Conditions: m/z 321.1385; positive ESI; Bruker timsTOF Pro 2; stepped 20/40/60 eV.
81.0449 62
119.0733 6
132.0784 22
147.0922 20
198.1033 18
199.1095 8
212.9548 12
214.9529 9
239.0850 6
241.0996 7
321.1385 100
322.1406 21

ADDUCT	[M+H]+
NEUTRAL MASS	320.1307
FORMULA	C15H20N4O2S
GROUPS	aniline nitrogen; sulfonamide; benzene ring; imidazole
SMILES	S(=O)(=O)(CC)N1CCc2c(cccc2NCc2ncc[nH]2)C1
